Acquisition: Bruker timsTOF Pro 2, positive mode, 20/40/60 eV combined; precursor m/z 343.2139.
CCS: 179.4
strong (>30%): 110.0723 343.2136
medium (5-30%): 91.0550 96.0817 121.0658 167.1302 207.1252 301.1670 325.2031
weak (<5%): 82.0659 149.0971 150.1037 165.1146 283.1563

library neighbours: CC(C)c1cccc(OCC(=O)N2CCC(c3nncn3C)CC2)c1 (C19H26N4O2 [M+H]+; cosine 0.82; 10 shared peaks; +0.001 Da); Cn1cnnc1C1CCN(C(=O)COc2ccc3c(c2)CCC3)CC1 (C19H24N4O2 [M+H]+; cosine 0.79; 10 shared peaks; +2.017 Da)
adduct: [M+H]+
formula: C19H26N4O2
neutral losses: C3H6 (propene) to 301.1670
groups: amide; benzene ring; piperidine
smiles: CC(C)c1ccccc1OCC(=O)N1CCC(c2nncn2C)CC1
